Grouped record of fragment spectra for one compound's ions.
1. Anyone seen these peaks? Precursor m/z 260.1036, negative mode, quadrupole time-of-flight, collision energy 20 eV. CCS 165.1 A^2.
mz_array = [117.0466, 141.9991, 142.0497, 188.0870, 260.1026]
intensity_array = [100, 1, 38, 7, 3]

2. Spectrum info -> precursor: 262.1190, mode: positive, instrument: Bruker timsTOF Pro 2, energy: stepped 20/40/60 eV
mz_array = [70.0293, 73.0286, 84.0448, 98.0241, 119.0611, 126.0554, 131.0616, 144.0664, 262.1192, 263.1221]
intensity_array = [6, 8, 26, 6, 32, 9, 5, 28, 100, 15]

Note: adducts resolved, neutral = 261.1109 from 260.1036 as [M-H]-; 261.1117 from 262.1190 as [M+H]+.
formula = C13H15N3O3
fragments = from the [M+H]+ precursor, 144.0664 C6H10NO3+; 126.0554 C6H8NO2+; 119.0611 C7H7N2+; 84.0448 C4H6NO+; 73.0286 C3H5O2+
smiles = O=C(O)CCNC(=O)CCn1cnc2ccccc21
name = 3-[3-(1H-1,3-benzodiazol-1-yl)propanamido]propanoic acid
